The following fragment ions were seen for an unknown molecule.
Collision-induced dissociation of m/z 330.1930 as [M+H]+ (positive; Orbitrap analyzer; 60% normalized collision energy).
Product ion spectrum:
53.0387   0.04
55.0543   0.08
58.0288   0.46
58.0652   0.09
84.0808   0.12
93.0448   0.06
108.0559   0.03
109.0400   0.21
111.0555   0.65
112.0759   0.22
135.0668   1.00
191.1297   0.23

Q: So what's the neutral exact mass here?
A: 329.1852
Q: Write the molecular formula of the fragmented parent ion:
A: C17H24N5O2+
Q: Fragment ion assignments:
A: 191.1297 C10H15N4+; 135.0668 C6H7N4+; 112.0759 C6H10NO+; 93.0448 C5H5N2+; 84.0808 C5H10N+; 58.0652 C3H8N+; 58.0288 C2H4NO+; 55.0543 C4H7+
Q: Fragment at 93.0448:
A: C5H5N2+
Q: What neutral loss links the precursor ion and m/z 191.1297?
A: C7H9NO2
Q: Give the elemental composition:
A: C17H23N5O2
Q: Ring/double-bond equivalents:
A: 9
Q: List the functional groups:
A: amide; aniline nitrogen; pyridine
Q: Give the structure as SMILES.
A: CC(C)(C)Nc1ccc(-c2noc(C3(C(=O)NC)CCC3)n2)nc1
